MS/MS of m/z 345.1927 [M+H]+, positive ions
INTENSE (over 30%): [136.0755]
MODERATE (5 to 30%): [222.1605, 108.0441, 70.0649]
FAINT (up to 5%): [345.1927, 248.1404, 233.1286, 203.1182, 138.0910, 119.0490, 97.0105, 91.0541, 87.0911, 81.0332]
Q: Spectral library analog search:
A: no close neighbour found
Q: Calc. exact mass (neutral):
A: 344.1848
Q: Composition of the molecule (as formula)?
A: C18H24N4O3
Q: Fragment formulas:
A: 222.1605 C12H20N3O+, 203.1182 C12H15N2O+, 136.0755 C8H10NO+, 119.0490 C8H7O+, 108.0441 C6H6NO+, 70.0649 C4H8N+
Q: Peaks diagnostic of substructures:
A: 70.0649 = pyrrolinium (proline/pyrrolidine immonium)
Q: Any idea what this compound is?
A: 3-{1-[(6-ETHOXYPYRIDIN-3-YL)METHYL]PYRROLIDIN-3-YL}-1-[(FURAN-2-YL)METHYL]UREA
Q: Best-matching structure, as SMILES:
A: CCOc1ccc(CN2CCC(NC(=O)NCc3ccco3)C2)cn1
Q: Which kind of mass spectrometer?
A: Orbitrap ID-X
Q: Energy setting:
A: NCE 30
